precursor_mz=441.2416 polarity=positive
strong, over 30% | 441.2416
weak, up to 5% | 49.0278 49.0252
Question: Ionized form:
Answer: [M+H]+
Question: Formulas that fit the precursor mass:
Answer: C20H38F2N2O2S2 (+0.1 ppm), C22H36N2O5S (-0.4 ppm), C21H39F2O3PS (+4.0 ppm); 56 CHNOPSFCl formulas within 5 ppm
Question: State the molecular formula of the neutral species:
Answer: C22H36N2O5S
Question: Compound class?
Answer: Amino acids, peptides, and analogues
Question: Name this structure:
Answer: tirofiban
Question: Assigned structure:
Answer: CCCCS(=O)(=O)NC(Cc1ccc(OCCCCC2CCNCC2)cc1)C(=O)O
Question: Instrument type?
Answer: Orbitrap ID-X
Question: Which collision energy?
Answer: NCE 20%
